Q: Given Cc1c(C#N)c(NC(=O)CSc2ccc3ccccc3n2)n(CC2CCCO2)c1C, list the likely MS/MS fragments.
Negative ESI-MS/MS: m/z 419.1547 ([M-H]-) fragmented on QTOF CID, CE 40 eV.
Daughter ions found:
mass/charge | Rel. Int.
----- | -----
128.052 | 5
133.066 | 6
134.072 | 52
144.045 | 4
150.027 | 5
160.022 | 57
172.023 | 4
173.031 | 5
174.037 | 21
182.098 | 6
212.109 | 3
235.090 | 7
260.106 | 27
261.114 | 100
345.170 | 57
CCS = 204.1
